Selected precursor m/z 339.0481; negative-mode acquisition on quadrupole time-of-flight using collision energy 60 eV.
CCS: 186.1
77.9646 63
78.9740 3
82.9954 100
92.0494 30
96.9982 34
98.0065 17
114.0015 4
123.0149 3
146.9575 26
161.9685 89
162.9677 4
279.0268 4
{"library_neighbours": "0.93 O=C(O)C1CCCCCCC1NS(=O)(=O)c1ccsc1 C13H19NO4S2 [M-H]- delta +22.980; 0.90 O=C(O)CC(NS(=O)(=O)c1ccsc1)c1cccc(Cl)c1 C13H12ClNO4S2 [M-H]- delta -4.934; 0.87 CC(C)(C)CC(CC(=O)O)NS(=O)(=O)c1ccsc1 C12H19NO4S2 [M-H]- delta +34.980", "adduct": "[M-H]-", "formula": "C14H16N2O4S2", "groups": "carboxylic acid, sulfonamide, pyridine, thiophene", "smiles": "Cc1ccc(C(C)(C)NS(=O)(=O)c2csc(C(=O)O)c2)cn1"}
